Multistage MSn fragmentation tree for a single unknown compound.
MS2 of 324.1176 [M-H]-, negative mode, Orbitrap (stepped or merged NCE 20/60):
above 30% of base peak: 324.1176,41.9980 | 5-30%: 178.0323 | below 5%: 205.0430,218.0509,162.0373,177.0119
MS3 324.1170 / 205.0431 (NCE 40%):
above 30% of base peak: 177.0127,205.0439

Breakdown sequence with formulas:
C18H18N3OS-, minus C8H9N gives C10H9N2OS-
1. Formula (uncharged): C18H19N3OS
2. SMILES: Cc1ccc(NCc2nc3sc4c(c3c(=O)[nH]2)CCCC4)cc1
